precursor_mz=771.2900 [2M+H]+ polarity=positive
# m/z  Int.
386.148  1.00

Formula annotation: C21H18F3N3O
Fragment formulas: 386.148 C21H19F3N3O+
Number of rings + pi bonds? 13
Instrument: Bruker timsTOF Pro 2
Collision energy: 40 eV
Collision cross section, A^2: 281.0
